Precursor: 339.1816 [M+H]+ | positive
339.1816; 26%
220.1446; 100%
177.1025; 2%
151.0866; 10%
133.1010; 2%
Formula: C19H22N4O2
Smiles: COc1ccnc(N2CCN(C(C)c3nc4ccccc4o3)CC2)c1
Name: 2-{1-[4-(4-methoxypyridin-2-yl)piperazin-1-yl]ethyl}-1,3-benzoxazole
Instrument: Orbitrap ID-X
Collision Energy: NCE 20
